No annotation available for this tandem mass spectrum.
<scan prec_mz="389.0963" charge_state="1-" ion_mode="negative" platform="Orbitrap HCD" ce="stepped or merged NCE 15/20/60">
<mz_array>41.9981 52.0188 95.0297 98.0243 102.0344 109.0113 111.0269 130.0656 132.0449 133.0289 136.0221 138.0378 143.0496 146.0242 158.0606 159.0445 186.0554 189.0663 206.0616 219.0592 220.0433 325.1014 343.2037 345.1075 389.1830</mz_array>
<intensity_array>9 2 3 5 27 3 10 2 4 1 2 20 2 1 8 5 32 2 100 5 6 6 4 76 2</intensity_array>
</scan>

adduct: [M-H]-
formula: C19H19FN2O4S
smiles: c1ccc(C(NC(=O)CCC(=O)N2CCc3sccc3C2)C(=O)O)c(F)c1
